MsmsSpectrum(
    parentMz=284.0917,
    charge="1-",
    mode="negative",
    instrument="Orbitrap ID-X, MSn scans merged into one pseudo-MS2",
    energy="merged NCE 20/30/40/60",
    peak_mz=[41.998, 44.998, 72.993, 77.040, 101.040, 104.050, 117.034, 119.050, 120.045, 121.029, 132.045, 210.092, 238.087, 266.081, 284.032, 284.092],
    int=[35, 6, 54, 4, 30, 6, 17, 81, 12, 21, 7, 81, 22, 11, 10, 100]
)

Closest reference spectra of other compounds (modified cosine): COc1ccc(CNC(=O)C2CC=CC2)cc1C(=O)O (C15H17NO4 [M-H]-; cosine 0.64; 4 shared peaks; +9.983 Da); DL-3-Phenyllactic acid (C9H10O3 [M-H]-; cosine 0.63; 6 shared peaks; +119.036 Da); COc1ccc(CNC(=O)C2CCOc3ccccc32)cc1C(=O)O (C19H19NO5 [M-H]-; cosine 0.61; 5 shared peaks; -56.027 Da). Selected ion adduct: [M-H]-. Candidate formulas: C11H16ClN5O2 (-1.0 ppm), C8H19N3O6S (-1.7 ppm), C9H20FN3O2S2 (+3.1 ppm), C10H20ClNO6 (+3.7 ppm), C16H15NO4 (-4.0 ppm); 18 CHNOPSFCl formulas within 5 ppm. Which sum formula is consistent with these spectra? C16H15NO4. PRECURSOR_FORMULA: C16H14NO4-. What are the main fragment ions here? 210.092 C14H12NO-, 119.050 C8H7O-, 101.040 C8H5-, 72.993 C2HO3-, 41.998 CNO-. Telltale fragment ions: 41.998 = cyanate. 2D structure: N(C(=O)c1ccccc1)C(c1ccccc1)C(O)C(=O)O.
